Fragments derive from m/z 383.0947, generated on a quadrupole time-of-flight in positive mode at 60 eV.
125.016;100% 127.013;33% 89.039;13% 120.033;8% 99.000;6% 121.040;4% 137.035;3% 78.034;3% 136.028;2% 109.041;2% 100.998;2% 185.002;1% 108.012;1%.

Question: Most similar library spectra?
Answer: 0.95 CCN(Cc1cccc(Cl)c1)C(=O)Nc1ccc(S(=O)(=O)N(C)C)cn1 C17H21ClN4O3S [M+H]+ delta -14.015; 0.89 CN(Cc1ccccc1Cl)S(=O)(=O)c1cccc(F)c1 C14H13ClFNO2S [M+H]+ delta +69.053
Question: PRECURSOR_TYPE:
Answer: [M+H]+
Question: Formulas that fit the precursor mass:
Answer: C16H19ClN4O3S (+2.1 ppm), C13H26Cl2F2N2S2 (-2.2 ppm), C17H20ClN2O4P (+6.5 ppm); 186 CHNOPSFCl formulas within 10 ppm
Question: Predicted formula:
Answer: C16H19ClN4O3S
Question: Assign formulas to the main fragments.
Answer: 125.016 C5H5N2S+, 121.040 C6H5N2O+, 89.039 C7H5+
Question: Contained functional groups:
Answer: sulfonamide, urea, benzene ring, pyridine, aryl chloride
Question: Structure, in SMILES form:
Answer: CN(Cc1cccc(Cl)c1)C(=O)Nc1ccc(S(=O)(=O)N(C)C)cn1
